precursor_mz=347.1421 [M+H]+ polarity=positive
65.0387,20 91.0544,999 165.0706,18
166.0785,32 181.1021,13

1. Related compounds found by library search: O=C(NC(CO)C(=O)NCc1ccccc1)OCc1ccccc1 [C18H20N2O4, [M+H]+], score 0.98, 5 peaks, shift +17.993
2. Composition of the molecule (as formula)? C18H22N2O3S
3. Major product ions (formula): 91.0544 C7H7+
4. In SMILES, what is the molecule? CN(Cc1ccccc1)C(=O)CN(Cc1ccccc1)S(C)(=O)=O
5. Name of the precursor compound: N-benzyl-2-[benzyl(methylsulfonyl)amino]-N-methylacetamide
6. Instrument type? Orbitrap ID-X
7. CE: 60% (normalized)
